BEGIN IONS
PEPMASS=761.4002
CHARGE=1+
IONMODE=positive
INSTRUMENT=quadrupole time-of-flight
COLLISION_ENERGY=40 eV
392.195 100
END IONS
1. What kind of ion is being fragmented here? [2M+Na]+
2. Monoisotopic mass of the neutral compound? 369.2052
3. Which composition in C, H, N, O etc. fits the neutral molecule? C21H27N3O3
4. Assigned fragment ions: 392.195 C21H27N3NaO3+
